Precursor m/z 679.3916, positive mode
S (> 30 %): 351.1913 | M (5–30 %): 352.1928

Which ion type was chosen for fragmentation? [2M+Na]+
Q: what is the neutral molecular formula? C17H24N6O
MS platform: Bruker timsTOF Pro 2
Which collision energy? 60 eV
Collision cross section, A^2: 257.7
